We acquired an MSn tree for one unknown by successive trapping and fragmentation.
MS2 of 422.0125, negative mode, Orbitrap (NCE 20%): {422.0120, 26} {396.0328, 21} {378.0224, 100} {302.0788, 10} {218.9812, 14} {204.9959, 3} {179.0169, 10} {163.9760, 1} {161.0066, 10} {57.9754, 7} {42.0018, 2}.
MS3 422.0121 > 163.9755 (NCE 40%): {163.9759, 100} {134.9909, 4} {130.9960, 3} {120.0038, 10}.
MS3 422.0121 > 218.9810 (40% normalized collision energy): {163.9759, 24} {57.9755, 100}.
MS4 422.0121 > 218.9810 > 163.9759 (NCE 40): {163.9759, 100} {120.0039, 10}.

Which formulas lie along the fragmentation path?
C19H11F3NO3S2- -(C11H7F3NO3)-> C8H4S2-
ADDUCT: [M-H]-
FORMULA: C19H12F3NO3S2
NAME: CY-09
SMILES: O=C(O)c1ccc(C=C2SC(=S)N(Cc3cccc(C(F)(F)F)c3)C2=O)cc1
